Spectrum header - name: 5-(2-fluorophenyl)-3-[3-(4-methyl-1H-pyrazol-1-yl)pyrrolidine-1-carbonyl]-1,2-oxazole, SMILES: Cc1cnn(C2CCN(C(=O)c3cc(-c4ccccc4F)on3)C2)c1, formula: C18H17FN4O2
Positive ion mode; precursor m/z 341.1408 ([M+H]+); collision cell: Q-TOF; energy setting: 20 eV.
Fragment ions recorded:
	83.0608   2 C4H7N2+
	96.0448   4 C5H6NO+
	123.0242   2
	135.0918   4 C8H11N2+
	178.0982   51
	190.0305   5 C10H5FNO2+
	259.0885   52 C14H12FN2O2+
	341.1418   100 C18H18FN4O2+
Ion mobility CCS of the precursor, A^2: 181.5
